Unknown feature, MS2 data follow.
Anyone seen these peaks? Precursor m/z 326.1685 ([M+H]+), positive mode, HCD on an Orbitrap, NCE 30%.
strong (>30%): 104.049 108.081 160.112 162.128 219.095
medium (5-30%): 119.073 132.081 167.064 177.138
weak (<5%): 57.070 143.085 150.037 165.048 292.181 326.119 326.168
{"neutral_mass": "325.1613", "precursor_ion": "C19H24N3S+", "fragments": "219.095 C12H15N2S+, 162.128 C11H16N+, 160.112 C11H14N+, 108.081 C7H10N+, 104.049 C7H6N+", "diagnostic_ions": "57.070 = butyl cation", "formula": "C19H23N3S", "rdbe": "10", "groups": "aniline nitrogen; benzene ring", "smiles": "c1(C)cccc(NC(=S)NN=C(CCCC)c2ccccc2)c1"}
